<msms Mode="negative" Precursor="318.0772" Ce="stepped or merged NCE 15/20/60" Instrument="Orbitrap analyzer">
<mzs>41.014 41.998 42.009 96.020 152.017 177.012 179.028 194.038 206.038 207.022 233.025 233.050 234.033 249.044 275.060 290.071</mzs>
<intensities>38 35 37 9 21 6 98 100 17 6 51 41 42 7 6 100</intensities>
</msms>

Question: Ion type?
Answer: [M-H]-
Question: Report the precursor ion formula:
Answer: C12H12N7O2S-
Question: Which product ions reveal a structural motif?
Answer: 41.998 = cyanate
Question: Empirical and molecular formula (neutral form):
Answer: C12H13N7O2S
Question: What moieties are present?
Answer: amide, thiophene
Question: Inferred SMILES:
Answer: Cc1noc(CNC(=O)c2c(-n3cnnn3)sc(C)c2C)n1
